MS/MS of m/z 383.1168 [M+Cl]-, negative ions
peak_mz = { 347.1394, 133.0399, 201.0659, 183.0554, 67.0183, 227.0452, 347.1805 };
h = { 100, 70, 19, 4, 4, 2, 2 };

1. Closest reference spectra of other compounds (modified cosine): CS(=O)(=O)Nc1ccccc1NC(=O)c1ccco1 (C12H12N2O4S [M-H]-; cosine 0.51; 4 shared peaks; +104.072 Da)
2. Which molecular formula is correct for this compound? C21H20N2O3
3. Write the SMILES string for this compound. CCC(C(=O)Nc1ccccc1NC(=O)c1ccco1)c1ccccc1
4. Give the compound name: N-{2-[(2-phenylbutanoyl)amino]phenyl}-2-furamide
5. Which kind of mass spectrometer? Orbitrap ID-X
6. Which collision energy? NCE 15/20/60 merged
